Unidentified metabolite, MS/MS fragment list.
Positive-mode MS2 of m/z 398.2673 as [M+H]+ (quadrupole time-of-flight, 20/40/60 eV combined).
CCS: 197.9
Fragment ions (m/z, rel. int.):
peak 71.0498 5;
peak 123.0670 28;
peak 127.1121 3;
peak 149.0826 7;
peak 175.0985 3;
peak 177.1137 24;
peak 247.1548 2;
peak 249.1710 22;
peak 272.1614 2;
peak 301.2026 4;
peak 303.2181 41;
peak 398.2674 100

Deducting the [M+H]+ adduct from the precursor gives 398.2673 - 1.0073 = 397.2600 Da.
Candidate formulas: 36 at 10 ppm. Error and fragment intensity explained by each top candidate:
C23H34F3NO +1.9 ppm, 100%
C21H31N7O +2.6 ppm, 100%
C25H35NO3 -4.2 ppm, 100%
C20H35N3O5 +5.9 ppm, 100%
C21H36FN3OS +9.3 ppm, 100%
Fragment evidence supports C21H31N7O and C25H35NO3 equally; accepted formula C21H31N7O at +2.6 ppm with RDBE 10.
My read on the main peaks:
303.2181 C17H27N4O+, loss of C4H5N3
301.2026 C17H25N4O+, loss of C4H7N3
249.1710 C13H21N4O+, loss of C8H11N3
177.1137 C9H13N4+, loss of C12H19N3O
149.0826 C7H9N4+, loss of C14H23N3O
123.0670 C5H7N4+, loss of C16H25N3O
71.0498 C4H7O+, loss of C17H25N7
Fragmentation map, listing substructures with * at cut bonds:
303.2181 *C1CCN(c2nccc(NC3CCCOC3C(C)C)n2)CC1
301.2026 *C1CCN(c2nccc(NC3CCCOC3C(C)C)n2)CC1
177.1137 *N1CCC(Nc2cccnn2)CC1
71.0498 *OC(*)C(C)C
Structure: CC(C)C1OCCCC1Nc1ccnc(N2CCC(Nc3cccnn3)CC2)n1 (C21H31N7O).
Stereochemistry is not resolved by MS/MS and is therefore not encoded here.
